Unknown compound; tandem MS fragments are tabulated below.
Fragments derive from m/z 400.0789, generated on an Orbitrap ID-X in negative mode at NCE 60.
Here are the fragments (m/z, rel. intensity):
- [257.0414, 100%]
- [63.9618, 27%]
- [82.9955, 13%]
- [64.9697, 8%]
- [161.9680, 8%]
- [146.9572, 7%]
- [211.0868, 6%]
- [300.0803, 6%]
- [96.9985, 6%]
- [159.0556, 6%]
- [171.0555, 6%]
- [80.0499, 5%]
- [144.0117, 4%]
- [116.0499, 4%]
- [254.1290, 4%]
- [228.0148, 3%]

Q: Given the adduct [M-H]-, what is the neutral mass? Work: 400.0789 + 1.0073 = 401.0862 Da.
Tolerance 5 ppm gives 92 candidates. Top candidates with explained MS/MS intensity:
C13H20N7O2PS2 +1.1 ppm, 100%
C16H17F2N3O5S +1.2 ppm, 93%
C19H19N3O3S2 -1.5 ppm, 100%
C14H19F4N3O2S2 +1.7 ppm, 94%
C11H21ClFN7O2S2 -2.2 ppm, 95%
Tie-break: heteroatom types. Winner C19H19N3O3S2 (-1.5 ppm, RDBE 12); runner-up C13H20N7O2PS2 needs more element kinds.
Observed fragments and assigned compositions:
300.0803 C15H14N3O2S-, loss of C4H4OS
257.0414 C10H13N2O2S2-, loss of C9H5NO
211.0868 C13H11N2O-, loss of C6H7NO2S2
161.9680 C4H4NO2S2-, loss of C15H14N2O
146.9572 C4H3O2S2-, loss of C15H15N3O
96.9985 C4H3NS-, loss of C15H15N2O3S
82.9955 C4H3S-, loss of C15H15N3O3S
64.9697 HO2S-, loss of C19H17N3OS
63.9618 O2S-, loss of C19H18N3OS
The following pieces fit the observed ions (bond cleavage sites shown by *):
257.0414 *N1CC2CC1CC2NS(=O)(=O)c1cccs1
211.0868 *C1CC(*)N(C(=O)c2ccc3cc[nH]c3c2)C1
161.9680 *NS(=O)(=O)c1cccs1
146.9572 *S(=O)(=O)c1cccs1
All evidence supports C19H19N3O3S2 with the connectivity O=C(c1ccc2cc[nH]c2c1)N1CC2CC1CC2NS(=O)(=O)c1cccs1.
